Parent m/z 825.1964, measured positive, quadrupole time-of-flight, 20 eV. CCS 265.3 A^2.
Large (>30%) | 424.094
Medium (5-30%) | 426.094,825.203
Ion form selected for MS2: [2M+Na]+. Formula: C19H19N3O5S.
